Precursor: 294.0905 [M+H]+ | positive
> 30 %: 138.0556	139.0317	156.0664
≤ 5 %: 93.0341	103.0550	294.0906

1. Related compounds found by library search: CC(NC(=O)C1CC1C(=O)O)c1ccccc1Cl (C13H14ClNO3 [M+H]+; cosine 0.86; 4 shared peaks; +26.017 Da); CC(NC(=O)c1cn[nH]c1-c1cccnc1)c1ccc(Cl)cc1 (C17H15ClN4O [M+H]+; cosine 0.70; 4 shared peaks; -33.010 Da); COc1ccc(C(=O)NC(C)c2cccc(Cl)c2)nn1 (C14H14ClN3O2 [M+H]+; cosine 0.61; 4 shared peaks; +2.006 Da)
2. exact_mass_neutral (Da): 293.0819
3. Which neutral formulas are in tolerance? C10H16FN3O4S (-4.5 ppm), C15H16ClNO3 (+4.6 ppm), C11H20NO4PS (-6.3 ppm), C11H12FN7S (-9.1 ppm); 44 CHNOPSFCl formulas within 10 ppm
4. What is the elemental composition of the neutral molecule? C15H16ClNO3
5. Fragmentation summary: 156.0664 C7H10NO3+, 139.0317 C8H8Cl+, 138.0556 C7H8NO2+, 103.0550 C8H7+
6. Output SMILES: c1(CO)cc(C)c(C(=O)NC(C)c2ccc(Cl)cc2)o1
7. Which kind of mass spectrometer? Bruker timsTOF Pro 2
8. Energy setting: 20 eV
